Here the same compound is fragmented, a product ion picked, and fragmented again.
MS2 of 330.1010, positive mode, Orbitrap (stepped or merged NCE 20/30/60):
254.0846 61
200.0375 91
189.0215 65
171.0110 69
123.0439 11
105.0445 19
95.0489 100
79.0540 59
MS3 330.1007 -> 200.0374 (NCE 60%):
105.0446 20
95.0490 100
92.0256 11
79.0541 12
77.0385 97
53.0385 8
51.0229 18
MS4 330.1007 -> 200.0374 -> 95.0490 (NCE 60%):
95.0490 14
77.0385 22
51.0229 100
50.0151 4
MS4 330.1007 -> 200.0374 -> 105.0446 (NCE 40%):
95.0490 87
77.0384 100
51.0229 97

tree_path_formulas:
C14H20NO6S+ -(C6H10O3)-> C8H10NO3S+ -(C2H3NO2S)-> C6H7O+
Note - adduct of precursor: [M+H]+
Proposed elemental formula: C14H19NO6S
Putative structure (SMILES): C(OC1CCN(S(=O)(=O)c2ccccc2OC)CC1)C(=O)O
